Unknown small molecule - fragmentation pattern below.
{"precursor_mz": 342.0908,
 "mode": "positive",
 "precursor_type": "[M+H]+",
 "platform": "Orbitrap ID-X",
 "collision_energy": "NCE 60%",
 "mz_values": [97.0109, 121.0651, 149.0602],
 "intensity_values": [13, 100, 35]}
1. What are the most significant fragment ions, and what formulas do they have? 149.0602 C9H9O2+; 121.0651 C8H9O+
2. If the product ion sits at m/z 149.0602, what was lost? C8H7N3OS
3. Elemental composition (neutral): C17H15N3O3S
4. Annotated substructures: ester; methoxy; thioether; benzene ring; pyridine
5. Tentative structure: COC(=O)c1ccc(CSc2nc(=O)n3cccc(C)c3n2)cc1
